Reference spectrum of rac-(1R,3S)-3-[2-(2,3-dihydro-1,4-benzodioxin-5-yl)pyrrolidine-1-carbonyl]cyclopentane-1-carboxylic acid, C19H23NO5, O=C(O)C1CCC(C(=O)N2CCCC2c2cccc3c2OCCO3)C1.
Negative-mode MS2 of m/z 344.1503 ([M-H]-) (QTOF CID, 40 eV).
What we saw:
112.078(59) | 135.045(53) | 138.056(68) | 149.060(22) | 156.067(100) | 161.060(26) | 175.076(31) | 178.087(33) | 187.076(31) | 202.087(41) | 204.104(49) | 344.152(33)
CCS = 179.8
